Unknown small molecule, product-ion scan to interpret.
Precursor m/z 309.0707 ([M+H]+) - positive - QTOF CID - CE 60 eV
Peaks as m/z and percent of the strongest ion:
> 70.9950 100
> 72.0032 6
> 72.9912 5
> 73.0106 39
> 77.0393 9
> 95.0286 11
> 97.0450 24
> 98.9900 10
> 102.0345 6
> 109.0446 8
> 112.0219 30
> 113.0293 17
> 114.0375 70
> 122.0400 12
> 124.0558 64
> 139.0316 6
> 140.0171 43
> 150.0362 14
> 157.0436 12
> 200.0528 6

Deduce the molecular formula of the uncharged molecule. C14H13FN2O3S. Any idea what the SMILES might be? Cc1nc(C)c(C(=O)NC(C(=O)O)c2ccccc2F)s1. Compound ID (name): 2-[(2,4-dimethyl-1,3-thiazol-5-yl)formamido]-2-(2-fluorophenyl)acetic acid.
